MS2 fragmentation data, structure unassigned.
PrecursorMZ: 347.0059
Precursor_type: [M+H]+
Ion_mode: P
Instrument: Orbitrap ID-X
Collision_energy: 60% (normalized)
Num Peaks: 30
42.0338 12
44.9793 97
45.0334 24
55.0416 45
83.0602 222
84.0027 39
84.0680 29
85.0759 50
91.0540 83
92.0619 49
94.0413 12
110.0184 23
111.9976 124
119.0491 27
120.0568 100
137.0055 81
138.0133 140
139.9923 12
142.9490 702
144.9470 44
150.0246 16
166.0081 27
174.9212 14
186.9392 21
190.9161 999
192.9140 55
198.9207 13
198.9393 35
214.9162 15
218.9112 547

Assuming [M+H]+, what neutral mass results? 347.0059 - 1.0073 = 345.9986 Da.
Allowing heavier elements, C12H15BrN2O3S fits at -0.2 ppm (RDBE 6).
Going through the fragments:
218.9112 C6H4BrO2S+, loss of C6H12N2O
190.9161 C5H4BrOS+, loss of C7H12N2O2
142.9490 C5H4Br+, loss of C7H12N2O3S
138.0133 C7H6OS+, loss of C5H10BrN2O2
120.0568 C8H8O+, loss of C4H8BrN2O2S
91.0540 C7H7+, loss of C5H9BrN2O3S
83.0602 C4H7N2+, loss of C8H9BrO3S
Rough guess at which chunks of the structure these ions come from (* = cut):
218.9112 *c1ccc(Br)cc1S(*)(=O)=O
120.0568 *c1ccc(OCC)c(*)c1
83.0602 *N1CCN=C1C
These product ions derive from CCOc1ccc(Br)cc1S(=O)(=O)N1CCN=C1C, molecular formula C12H15BrN2O3S.
Positional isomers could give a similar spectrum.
